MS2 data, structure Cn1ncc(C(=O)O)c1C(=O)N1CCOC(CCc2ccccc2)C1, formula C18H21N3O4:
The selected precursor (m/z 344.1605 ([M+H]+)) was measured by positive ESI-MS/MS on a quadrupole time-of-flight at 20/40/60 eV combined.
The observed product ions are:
strong (>30%): 91.0549 109.0396 131.0862 137.0357 176.0825 192.0765 194.0921 326.1507
medium (5-30%): 98.0606 105.0701 132.0566 134.0361 136.0502 148.0518 178.0620 280.1468 344.1616
Ion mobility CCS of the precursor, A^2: 174.8
